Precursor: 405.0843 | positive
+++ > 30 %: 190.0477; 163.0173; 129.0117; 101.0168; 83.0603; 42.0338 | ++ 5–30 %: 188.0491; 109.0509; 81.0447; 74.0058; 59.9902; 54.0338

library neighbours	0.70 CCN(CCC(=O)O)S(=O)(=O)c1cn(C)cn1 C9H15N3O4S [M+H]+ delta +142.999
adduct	[M+H]+
candidate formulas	C15H15F3N4O4S (+1.0 ppm), C21H16N4OS2 (+1.2 ppm), C19H17ClN2O6 (-1.2 ppm), C14H17ClF4N2O5 (+2.0 ppm), C16H11F3N8S (-2.3 ppm); 121 CHNOPSFCl formulas within 5 ppm
formula	C15H15F3N4O4S
rdbe	9
groups	lactam; sulfonamide; benzene ring; imidazole; trifluoromethyl
smiles	Cn1cnc(S(=O)(=O)NC2CCN(c3cccc(OC(F)(F)F)c3)C2=O)c1
instrument	Orbitrap ID-X
collision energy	60% (normalized)
